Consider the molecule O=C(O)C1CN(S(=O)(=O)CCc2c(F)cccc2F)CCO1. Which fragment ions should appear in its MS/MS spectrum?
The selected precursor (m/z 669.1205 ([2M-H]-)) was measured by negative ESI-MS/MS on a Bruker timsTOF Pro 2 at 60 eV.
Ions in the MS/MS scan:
abundant (30-100%): 130.0505, 150.0226 | less abundant (5-30%): 75.9847, 105.9956
Collision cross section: 239.8
